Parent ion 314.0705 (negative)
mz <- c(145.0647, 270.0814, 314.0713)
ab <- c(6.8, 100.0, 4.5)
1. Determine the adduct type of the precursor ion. [M-H]-
2. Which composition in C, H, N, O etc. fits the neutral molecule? C16H14ClN3O2
3. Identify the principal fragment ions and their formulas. 270.0814 C15H13ClN3-
4. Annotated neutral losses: CO2 (carbon dioxide) to 270.0814
5. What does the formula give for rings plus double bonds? 11
6. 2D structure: Cc1cc(C(=O)O)c2c(C)nn(Cc3ccccc3Cl)c2n1
7. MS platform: Bruker timsTOF Pro 2
8. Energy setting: 20 eV
9. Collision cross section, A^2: 179.7
